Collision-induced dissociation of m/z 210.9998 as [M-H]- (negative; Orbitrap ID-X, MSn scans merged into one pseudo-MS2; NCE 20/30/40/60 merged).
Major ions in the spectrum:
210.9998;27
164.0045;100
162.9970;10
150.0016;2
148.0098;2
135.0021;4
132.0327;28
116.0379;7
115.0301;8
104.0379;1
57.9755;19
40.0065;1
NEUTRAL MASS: 212.0078
CANDIDATE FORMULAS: C7H10ClFO2S (-1.6 ppm), C5H4ClF3N4 (-2.7 ppm), C8H8N2OS2 (-3.4 ppm); 9 CHNOPSFCl formulas within 5 ppm
FORMULA: C8H8N2OS2
PRECURSOR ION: C8H7N2OS2-
FRAGMENTS: 164.0045 C7H4N2OS-, 162.9970 C7H3N2OS-, 57.9755 CNS-
NEUTRAL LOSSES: CH4S (methanethiol) to 162.9970
SMILES: CSC1=N[S+]([O-])c2ccccc2N1
